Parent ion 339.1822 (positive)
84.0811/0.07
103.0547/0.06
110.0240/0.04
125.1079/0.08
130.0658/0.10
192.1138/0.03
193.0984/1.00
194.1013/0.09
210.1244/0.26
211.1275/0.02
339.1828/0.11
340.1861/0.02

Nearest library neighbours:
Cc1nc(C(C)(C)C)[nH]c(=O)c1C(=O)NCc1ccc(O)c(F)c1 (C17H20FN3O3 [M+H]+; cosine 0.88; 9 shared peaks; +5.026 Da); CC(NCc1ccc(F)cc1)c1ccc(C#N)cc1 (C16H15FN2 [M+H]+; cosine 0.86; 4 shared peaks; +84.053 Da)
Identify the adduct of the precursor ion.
[M+H]+
So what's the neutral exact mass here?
338.1743
What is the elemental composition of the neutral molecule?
C19H22N4O2
Groups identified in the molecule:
amide; nitrile; benzene ring; pyrimidine
Output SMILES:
C(C)(C)(C)c1nc(C)c(C(=O)NC(C)c2cccc(C#N)c2)c(=O)[nH]1
Instrument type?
Bruker timsTOF Pro 2
CE:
20/40/60 eV combined
CCS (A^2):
192.7
